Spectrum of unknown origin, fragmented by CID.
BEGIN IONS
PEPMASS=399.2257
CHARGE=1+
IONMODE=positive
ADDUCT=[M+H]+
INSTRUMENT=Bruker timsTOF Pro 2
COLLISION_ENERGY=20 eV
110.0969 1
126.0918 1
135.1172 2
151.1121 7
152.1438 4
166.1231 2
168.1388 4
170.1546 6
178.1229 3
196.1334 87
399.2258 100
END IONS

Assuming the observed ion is [M+H]+, M is 399.2257 - 1.0073 = 398.2184 Da.
Only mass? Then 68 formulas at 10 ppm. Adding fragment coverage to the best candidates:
C21H29F3N2O2 +0.8 ppm, 100%
C19H26N8O2 +1.4 ppm, 100%
C18H30N4O6 +4.7 ppm, 100%
C23H30N2O4 -5.4 ppm, 100%
Fragments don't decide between C21H29F3N2O2 and C19H26N8O2 here. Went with C21H29F3N2O2 (+0.8 ppm, RDBE 7).
Major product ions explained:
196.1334 C11H18NO2+, loss of C10H12F3N
178.1229 C11H16NO+, loss of C10H14F3NO
170.1546 C10H20NO+, loss of C11H10F3NO
168.1388 C10H18NO+, loss of C11H12F3NO
152.1438 C10H18N+, loss of C11H12F3NO2
151.1121 C10H15O+, loss of C11H15F3N2O
Fragment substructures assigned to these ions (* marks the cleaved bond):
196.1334 *C(=O)N1CCCC(C2CCCCO2)C1
170.1546 *N1CCCC(C2CCCCO2)C1
168.1388 *N1CCCC(C2CCCCO2)C1
151.1121 *CCCC(C*)C1CCCCO1
The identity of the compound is O=C(NCC(Cc1ccccc1)C(F)(F)F)N1CCCC(C2CCCCO2)C1, formula C21H29F3N2O2.
